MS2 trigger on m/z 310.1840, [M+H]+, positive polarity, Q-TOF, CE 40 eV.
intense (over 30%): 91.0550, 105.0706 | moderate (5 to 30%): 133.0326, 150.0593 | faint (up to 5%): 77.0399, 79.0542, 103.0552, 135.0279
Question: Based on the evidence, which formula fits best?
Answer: C17H27NO2S
Question: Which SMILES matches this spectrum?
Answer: CC(C)(C)CC(NCC1CCS(=O)(=O)C1)c1ccccc1
